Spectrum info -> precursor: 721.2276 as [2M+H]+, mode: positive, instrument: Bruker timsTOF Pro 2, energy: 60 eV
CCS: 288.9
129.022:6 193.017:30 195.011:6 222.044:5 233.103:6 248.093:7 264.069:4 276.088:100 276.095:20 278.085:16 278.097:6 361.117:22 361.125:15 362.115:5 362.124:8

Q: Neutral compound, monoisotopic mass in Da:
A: 360.1102
Q: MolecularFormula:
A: C16H17ClN6O2
Q: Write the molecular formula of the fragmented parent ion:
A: C32H35Cl2N12O4+
Q: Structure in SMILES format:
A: O=c1nc(C2CCCCN2Cc2cc(=O)n3cc(Cl)ccc3n2)[nH][nH]1
